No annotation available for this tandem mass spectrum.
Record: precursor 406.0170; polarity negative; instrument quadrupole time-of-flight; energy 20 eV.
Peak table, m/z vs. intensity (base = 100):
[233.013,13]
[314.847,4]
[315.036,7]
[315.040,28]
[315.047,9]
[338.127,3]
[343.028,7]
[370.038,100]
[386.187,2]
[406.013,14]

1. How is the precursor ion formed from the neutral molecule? [M-H]-
2. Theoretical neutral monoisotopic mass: 407.0240
3. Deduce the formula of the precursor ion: C18H11Cl2FN3O3-
4. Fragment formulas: 370.038 C18H10ClFN3O3-; 343.028 C17H9ClFN2O3-; 315.036 C16H9ClFN2O2-
5. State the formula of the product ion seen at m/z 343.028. C17H9ClFN2O3-
6. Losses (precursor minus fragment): ClH (hydrogen chloride) to 370.038
7. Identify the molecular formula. C18H12Cl2FN3O3
8. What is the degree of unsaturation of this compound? 13
9. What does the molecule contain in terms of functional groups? amide, benzene ring, aryl fluoride, aryl chloride
10. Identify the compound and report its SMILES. Cc1onc(-c2ccc(Cl)cc2Cl)c1C(=O)Nc1ccc(F)c(C(N)=O)c1
